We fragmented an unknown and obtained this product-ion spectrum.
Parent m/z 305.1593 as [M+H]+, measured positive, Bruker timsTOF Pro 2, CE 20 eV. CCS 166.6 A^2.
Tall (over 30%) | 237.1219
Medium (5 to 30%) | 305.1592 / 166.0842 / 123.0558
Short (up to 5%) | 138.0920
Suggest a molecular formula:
C13H19F3N4O
Groups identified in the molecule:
amide, tertiary amine, piperidine, pyrazole, trifluoromethyl
Connectivity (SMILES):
O=C(CCn1cccn1)NC1CCCN(CC(F)(F)F)C1
Which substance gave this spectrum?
3-(1H-pyrazol-1-yl)-N-[1-(2,2,2-trifluoroethyl)piperidin-3-yl]propanamide
